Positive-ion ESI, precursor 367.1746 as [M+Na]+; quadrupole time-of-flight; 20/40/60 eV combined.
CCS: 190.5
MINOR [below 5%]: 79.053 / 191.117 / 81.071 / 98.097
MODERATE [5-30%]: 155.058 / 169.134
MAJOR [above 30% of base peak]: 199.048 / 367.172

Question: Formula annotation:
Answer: C18H24N4O3
Question: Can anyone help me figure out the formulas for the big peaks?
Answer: 199.048 C9H8N2NaO2+; 169.134 C9H17N2O+; 155.058 C8H8N2Na+
Question: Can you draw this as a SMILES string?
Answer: C1CC(OC(=O)c2cn3ccc(C)cc3n2)CCC1NC(=O)NCC
Question: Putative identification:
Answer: 4-[(ethylcarbamoyl)amino]cyclohexyl 7-methylimidazo[1,2-a]pyridine-2-carboxylate
